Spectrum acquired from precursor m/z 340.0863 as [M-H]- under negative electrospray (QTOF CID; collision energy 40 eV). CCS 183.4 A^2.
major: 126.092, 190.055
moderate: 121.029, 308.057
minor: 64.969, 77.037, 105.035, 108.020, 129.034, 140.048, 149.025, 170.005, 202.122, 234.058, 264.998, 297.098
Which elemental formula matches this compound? C15H19NO6S. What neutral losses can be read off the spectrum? CH4O (methanol) to 308.057. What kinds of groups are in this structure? carboxylic acid; methoxy; sulfonamide; benzene ring. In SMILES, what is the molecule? COc1ccc(C(=O)O)cc1S(=O)(=O)NC12CC1COC2(C)C.
